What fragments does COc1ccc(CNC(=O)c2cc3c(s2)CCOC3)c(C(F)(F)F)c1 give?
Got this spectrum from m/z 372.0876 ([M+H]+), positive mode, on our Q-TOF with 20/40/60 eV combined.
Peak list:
#MZ, Relative
109.045, 2
137.006, 5
141.052, 4
166.067, 2
167.017, 24
189.053, 100
352.083, 3
372.089, 7
CCS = 184.1
